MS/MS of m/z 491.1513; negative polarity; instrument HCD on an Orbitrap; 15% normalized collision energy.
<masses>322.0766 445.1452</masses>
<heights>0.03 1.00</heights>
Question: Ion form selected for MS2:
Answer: [M+HCOO]-
Question: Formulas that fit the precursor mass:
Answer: C23H22N6O2S (+1.3 ppm), C22H32ClFO2S2 (+3.3 ppm), C16H31O12P (-5.0 ppm); 120 CHNOPSFCl formulas within 5 ppm
Question: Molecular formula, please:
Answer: C23H22N6O2S
Question: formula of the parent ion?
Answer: C24H23N6O4S-
Question: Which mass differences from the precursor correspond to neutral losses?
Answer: CH2O2 (formic acid from the adduct) to 445.1452
Question: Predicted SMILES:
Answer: COc1cccc(NC(=O)C2CCN(c3nc4ccc(-c5cncnc5)nc4s3)CC2)c1
Question: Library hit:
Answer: N-(3-METHOXYPHENYL)-1-[5-(PYRIMIDIN-5-YL)-[1,3]THIAZOLO[5,4-B]PYRIDIN-2-YL]PIPERIDINE-4-CARBOXAMIDE
